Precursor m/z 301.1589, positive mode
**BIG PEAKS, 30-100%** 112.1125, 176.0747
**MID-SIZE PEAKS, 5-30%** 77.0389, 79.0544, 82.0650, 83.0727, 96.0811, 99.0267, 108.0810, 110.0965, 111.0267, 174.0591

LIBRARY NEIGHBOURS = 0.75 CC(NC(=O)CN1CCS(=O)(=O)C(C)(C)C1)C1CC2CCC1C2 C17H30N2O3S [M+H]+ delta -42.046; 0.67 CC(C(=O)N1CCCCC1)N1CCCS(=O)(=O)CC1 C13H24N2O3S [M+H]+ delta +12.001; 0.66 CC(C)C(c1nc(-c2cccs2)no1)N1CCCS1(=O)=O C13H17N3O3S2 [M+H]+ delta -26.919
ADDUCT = [M+H]+
NEUTRAL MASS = 300.1508
FORMULA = C14H24N2O3S
FRAGMENTS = 176.0747 C7H14NO2S+, 112.1125 C7H14N+, 96.0811 C6H10N+
SMILES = CC1(C)CC(NC(=O)N2CC3CS(=O)(=O)CC3(C)C2)C1
INSTRUMENT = Bruker timsTOF Pro 2
COLLISION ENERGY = 60 eV
CCS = 172.3
